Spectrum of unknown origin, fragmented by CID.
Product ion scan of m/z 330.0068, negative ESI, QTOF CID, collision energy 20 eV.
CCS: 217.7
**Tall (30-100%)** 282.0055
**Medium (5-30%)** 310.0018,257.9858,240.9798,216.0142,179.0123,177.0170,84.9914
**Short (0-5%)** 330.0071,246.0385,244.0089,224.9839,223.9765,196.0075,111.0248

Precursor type [M-H]-; M(neutral) = 330.0068 + 1.0073 = 331.0141 Da.
A 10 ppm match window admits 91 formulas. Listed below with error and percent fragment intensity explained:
C7H12F2N5O2PS2 +0.8 ppm, 100%
C10H9F4NO5S +1.0 ppm, 100%
C8H12ClFN3O6P +1.4 ppm, 99%
C6H14ClF3N3O3PS +2.0 ppm, 99%
C11H5F4N5OS -3.1 ppm, 99%
Fragment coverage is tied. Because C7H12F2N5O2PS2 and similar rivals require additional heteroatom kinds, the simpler C10H9F4NO5S is chosen (+1.0 ppm; RDBE 5).
Assign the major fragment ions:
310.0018 C10H7F3NO5S-, loss of hydrogen fluoride (FH)
282.0055 C9H7F3NO4S-, loss of CHFO
257.9858 C7H4F4NO3S-, loss of C3H4O2
244.0089 C9H7FNO4S-, loss of CHF3O
216.0142 C8H7FNO3S-, loss of C2HF3O2
179.0123 C7H3F4O-, loss of C3H5NO4S
84.9914 CF3O-, loss of C9H8FNO4S
Cleavage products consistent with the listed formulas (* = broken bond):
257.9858 *NS(=O)(=O)c1c(F)cccc1OC(F)(F)F
244.0089 *c1cccc(F)c1S(=O)(=O)NC(C)C(=O)O
216.0142 *Oc1cccc(F)c1S(=O)(=O)NC(*)C
179.0123 *c1c(F)cccc1OC(F)(F)F
Record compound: 2-[2-fluoro-6-(trifluoromethoxy)benzenesulfonamido]propanoic acid [C10H9F4NO5S] c1ccc(F)c(S(=O)(=O)NC(C)C(=O)O)c1OC(F)(F)F
